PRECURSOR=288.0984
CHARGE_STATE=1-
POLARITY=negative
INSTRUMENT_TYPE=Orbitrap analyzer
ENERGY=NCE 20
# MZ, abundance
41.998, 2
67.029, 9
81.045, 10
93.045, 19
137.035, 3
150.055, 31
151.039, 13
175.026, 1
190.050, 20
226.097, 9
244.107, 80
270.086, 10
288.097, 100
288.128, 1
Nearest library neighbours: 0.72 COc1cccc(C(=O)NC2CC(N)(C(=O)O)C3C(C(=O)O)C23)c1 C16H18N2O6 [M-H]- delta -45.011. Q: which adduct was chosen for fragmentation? [M-H]-. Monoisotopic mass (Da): 289.1063. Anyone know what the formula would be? C14H15N3O4. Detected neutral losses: CO2 (carbon dioxide) to 244.107. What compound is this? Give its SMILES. COc1ccc(C(=O)NC(Cc2cnc[nH]2)C(=O)O)cc1.
